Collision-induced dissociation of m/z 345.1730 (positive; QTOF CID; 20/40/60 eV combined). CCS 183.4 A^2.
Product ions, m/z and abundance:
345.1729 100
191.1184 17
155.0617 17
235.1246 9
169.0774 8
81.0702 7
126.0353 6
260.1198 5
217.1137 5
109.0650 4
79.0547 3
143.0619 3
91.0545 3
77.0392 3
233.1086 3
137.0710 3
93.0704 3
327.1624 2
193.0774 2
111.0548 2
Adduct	[M+H]+
Formula	C18H21FN4O2
Smiles	OCc1cc(N2CC3CCCC3(c3nnc(C4CC4)o3)C2)ncc1F
